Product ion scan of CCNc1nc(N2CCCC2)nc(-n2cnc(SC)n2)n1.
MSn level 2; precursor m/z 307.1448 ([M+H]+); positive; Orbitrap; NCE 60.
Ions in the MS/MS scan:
55.029 | 12
55.054 | 15 C4H7+
68.024 | 17 C2H2N3+
70.065 | 7 C4H8N+
96.055 | 21
97.076 | 100
114.012 | 11 C3H4N3S+
122.071 | 85
141.023 | 6
164.093 | 5 C7H10N5+
183.045 | 5
190.096 | 4
191.104 | 16
192.124 | 31 C9H14N5+
208.040 | 7 C6H6N7S+
210.081 | 4
219.135 | 4
234.146 | 9
237.092 | 14
280.135 | 7
